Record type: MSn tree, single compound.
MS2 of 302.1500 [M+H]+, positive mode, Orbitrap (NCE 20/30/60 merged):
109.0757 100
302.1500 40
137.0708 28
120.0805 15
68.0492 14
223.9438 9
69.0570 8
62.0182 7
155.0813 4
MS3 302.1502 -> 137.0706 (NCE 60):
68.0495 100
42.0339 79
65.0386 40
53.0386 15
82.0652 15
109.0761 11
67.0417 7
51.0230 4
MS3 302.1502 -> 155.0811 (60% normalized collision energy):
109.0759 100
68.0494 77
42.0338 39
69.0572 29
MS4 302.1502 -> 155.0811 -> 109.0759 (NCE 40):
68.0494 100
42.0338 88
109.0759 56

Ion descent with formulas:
C16H20N3O3+ -(C9H11NO2)-> C7H9N2O+
{"formula": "C16H19N3O3", "smiles": "Cc1n[nH]c(C)c1CC(=O)NC(Cc1ccccc1)C(=O)O"}
